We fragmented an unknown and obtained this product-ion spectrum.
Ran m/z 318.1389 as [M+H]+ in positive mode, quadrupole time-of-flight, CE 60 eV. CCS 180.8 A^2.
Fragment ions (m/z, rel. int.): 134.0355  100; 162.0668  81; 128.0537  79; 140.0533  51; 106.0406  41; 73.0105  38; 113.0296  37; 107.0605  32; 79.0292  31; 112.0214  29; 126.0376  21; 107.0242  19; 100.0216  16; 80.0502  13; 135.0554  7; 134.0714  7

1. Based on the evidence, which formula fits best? C15H19N5OS
2. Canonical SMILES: c1(NC(=O)NCC(C)c2ncc(C)s2)cnc(C2CC2)nc1
